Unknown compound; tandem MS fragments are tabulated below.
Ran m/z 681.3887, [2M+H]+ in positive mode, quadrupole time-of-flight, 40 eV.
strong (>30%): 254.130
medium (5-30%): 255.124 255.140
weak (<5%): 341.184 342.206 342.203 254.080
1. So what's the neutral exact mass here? 340.1899
2. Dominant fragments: 255.124 C14H15N4O+; 254.130 C15H16N3O+
3. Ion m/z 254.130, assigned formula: C15H16N3O+
4. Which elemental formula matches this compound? C19H24N4O2
5. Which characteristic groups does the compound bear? amide; tertiary amine; benzene ring; morpholine; pyrazole
6. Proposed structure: c1cc(NC(=O)c2[nH]nc3c2CCCC3)ccc1CN1CCOCC1
7. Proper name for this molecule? N-{4-[(morpholin-4-yl)methyl]phenyl}-4,5,6,7-tetrahydro-2H-indazole-3-carboxamide
